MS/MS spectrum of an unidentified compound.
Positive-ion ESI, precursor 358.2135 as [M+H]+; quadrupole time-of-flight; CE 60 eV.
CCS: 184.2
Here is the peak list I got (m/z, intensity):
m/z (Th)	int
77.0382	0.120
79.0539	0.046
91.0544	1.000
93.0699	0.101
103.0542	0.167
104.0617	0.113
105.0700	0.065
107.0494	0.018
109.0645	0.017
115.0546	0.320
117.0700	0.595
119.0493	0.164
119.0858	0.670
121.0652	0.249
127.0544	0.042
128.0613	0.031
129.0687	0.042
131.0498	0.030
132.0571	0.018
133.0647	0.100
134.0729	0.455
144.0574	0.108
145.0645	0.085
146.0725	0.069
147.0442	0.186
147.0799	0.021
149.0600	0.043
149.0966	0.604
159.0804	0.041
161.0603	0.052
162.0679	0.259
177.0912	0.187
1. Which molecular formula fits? C20H27N3O3
2. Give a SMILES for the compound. CCn1ccnc1C1OCCC1NCc1cc(OC)cc2c1OC(C)C2
